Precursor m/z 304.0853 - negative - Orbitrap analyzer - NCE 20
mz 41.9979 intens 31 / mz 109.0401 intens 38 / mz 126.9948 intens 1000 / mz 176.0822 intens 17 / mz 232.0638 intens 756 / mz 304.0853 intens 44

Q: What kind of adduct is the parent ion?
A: [M-H]-
Q: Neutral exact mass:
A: 305.0931
Q: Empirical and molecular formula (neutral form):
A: C15H16ClN3O2
Q: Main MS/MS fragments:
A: 232.0638 C12H11ClN3-, 41.9979 CNO-
Q: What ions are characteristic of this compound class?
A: 41.9979 = cyanate
Q: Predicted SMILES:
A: Cc1cc(CNC(=O)C(C)Oc2cccc(Cl)c2)ncn1
Q: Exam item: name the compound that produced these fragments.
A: 2-(3-chlorophenoxy)-N-[(6-methylpyrimidin-4-yl)methyl]propanamide
